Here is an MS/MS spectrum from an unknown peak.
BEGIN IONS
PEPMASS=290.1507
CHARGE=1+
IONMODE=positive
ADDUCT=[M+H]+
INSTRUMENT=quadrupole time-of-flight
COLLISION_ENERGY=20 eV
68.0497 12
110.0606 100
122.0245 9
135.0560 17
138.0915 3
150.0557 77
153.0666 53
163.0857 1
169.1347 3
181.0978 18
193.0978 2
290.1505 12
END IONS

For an [M+H]+ ion, the uncharged species has mass 290.1507 - 1.0073 = 289.1434 Da.
20 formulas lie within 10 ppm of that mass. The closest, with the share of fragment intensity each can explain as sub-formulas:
C8H19N9OS +0.3 ppm, 96%
C15H19N3O3 +2.7 ppm, 100%
C10H20ClN7O +5.7 ppm, 94%
C9H20N7O2P +6.3 ppm, 100%
C8H16FN9O2 +8.0 ppm, 99%
Candidate C15H19N3O3 preferred (+2.7 ppm, RDBE 8); candidates such as C9H20N7O2P achieve the same coverage only with more heteroatom kinds.
Fragments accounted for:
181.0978 C9H13N2O2+, loss of C6H7NO
153.0666 C7H9N2O2+, loss of C8H11NO
150.0557 C8H8NO2+, loss of C7H12N2O
135.0560 C7H7N2O+, loss of C8H13NO2
122.0245 C6H4NO2+, loss of C9H16N2O
110.0606 C6H8NO+, loss of C9H12N2O2
68.0497 C4H6N+, loss of C11H14N2O3
Taken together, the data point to CCOc1ncccc1C(=O)N(C)Cc1c(C)noc1C (C15H19N3O3).
